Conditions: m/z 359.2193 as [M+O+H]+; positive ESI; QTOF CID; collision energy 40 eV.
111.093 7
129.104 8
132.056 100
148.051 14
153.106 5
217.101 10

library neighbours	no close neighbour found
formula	C18H26N6O
rdbe	9
smiles	O=C(CN1CCCN(Cc2cnc3cnccn23)CC1)N1CCCC1
